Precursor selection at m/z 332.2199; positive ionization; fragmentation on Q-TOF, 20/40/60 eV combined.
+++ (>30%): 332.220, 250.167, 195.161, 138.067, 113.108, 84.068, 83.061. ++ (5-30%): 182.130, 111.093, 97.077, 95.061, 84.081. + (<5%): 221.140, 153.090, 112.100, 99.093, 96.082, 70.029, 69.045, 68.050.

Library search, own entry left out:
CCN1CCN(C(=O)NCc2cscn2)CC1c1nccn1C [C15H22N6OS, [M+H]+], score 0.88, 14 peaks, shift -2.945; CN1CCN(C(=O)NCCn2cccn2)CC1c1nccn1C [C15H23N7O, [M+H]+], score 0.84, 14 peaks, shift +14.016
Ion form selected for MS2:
[M+H]+
Provide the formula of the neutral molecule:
C16H25N7O
Exercise: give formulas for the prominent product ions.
250.167 C12H20N5O+; 195.161 C10H19N4+; 182.130 C9H16N3O+; 138.067 C6H8N3O+; 113.108 C6H13N2+; 95.061 C5H7N2+; 84.068 C4H8N2+; 83.061 C4H7N2+
SMILES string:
CCN1CCN(C(=O)NCCn2cccn2)CC1c1nccn1C
Common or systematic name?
4-ethyl-3-(1-methyl-1H-imidazol-2-yl)-N-[2-(1H-pyrazol-1-yl)ethyl]piperazine-1-carboxamide
